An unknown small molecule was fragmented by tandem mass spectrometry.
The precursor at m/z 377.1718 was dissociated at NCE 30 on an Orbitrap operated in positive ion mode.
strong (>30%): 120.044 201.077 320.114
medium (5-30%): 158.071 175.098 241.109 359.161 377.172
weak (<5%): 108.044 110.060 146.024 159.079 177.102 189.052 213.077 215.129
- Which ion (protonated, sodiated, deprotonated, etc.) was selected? [M+H]+
- Deduce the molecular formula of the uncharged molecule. C20H20N6O2
- Which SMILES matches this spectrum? O=C(NCc1cccnc1-n1ccnc1)Nc1cccc(C(=O)NC2CC2)c1
